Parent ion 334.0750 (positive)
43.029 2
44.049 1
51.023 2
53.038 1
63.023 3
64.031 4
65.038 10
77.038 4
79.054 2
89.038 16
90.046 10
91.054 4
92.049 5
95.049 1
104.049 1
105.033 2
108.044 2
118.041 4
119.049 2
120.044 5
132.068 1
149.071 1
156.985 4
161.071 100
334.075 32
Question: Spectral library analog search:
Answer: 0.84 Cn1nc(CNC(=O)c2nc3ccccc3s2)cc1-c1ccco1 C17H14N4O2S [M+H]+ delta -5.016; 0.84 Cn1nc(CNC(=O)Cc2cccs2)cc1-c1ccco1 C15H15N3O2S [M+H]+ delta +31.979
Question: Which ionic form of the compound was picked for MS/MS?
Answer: [M+H]+
Question: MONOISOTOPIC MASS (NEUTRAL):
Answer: 333.0680
Question: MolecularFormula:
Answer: C16H13ClFN3O2
Question: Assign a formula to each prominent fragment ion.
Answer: 161.071 C9H9N2O+, 156.985 C7H3ClFO+, 120.044 C7H6NO+
Question: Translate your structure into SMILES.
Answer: Cn1nc(CNC(=O)c2ccc(F)cc2Cl)cc1-c1ccco1
Question: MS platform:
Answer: Orbitrap ID-X, MSn scans merged into one pseudo-MS2
Question: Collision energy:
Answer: merged NCE 15/20/30/40/60
